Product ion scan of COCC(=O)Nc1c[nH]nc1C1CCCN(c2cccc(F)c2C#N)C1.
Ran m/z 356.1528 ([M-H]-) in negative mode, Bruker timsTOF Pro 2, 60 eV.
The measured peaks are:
Peak;ProductMz;int;Annotation
1;135.036;100;C7H4FN2-
2;115.031;44;C7H3N2-
3;108.020;39;C4H2N3O-
4;148.052;10;C7H6N3O-
5;88.020;4;C6H2N-
CCS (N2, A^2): 183.1
